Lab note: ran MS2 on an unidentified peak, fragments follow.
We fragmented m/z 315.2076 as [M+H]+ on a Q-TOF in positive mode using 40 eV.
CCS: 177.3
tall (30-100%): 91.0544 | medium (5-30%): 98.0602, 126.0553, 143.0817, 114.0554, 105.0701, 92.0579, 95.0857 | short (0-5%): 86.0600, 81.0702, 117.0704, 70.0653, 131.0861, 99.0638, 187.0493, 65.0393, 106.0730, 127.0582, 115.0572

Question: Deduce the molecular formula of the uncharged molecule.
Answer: C19H26N2O2
Question: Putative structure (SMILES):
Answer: O=C1CCC(C(=O)NC2CCCCC2Cc2ccccc2)CN1
